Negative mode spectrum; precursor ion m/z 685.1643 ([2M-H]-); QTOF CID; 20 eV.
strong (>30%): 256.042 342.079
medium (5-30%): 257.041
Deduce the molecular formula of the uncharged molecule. C18H14FNO5
Rings/DBs: 12
What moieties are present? carboxylic acid, ester, benzene ring, aryl fluoride
Assigned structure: O=C(OC(C)CC(=O)O)c1ccc2noc(-c3ccc(F)cc3)c2c1
